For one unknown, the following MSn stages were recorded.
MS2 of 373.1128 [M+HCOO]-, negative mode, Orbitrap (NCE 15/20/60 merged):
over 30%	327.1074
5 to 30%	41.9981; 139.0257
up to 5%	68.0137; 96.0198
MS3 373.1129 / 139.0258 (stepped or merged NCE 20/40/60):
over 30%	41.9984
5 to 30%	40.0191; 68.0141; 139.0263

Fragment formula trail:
C15H16F3N4O4-, minus C11H13F3O2 gives C4H3N4O2-
1. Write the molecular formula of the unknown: C14H15F3N4O2
2. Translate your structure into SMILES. CC(C)(C(=O)NCc1n[nH]c(=O)[nH]1)c1cccc(C(F)(F)F)c1
